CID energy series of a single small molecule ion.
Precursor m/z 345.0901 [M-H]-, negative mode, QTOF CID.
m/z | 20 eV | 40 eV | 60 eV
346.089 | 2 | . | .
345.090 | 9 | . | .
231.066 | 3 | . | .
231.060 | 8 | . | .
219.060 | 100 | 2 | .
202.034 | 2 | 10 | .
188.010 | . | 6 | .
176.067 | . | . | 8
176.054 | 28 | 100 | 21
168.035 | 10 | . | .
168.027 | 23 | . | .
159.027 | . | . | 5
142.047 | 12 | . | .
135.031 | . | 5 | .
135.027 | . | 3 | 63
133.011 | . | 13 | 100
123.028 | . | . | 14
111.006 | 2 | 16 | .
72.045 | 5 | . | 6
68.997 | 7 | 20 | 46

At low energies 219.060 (C11H11N2OS-) dominates the spectrum; 133.011 (C5H3F2O2-) does so at high energies.
{"formula": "C15H17F3N2O2S", "smiles": "CC(NC(=O)NCCC(O)C(F)(F)F)c1csc2ccccc12"}
